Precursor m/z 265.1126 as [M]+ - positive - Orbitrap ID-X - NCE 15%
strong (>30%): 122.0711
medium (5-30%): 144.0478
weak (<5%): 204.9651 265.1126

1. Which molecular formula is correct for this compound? C12H17N4OS+
2. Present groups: alcohol, thiazole, pyrimidine
3. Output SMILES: n1c(C)ncc(C[n+]2csc(CCO)c2C)c1N
4. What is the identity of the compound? thiamine
